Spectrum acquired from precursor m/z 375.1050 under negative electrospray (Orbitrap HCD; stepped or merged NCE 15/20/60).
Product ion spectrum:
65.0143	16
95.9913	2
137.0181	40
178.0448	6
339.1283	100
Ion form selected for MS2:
[M+Cl]-
Formula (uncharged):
C18H20N4OS
Precursor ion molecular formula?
C18H20ClN4OS-
Main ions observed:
339.1283 C18H19N4OS-, 178.0448 C8H8N3S-, 65.0143 C3HN2-
Functional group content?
amide, benzene ring, pyrazole, thiazole
Can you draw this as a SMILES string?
Cc1nc(C)c(-c2cc(C(=O)NCCCc3ccccc3)n[nH]2)s1
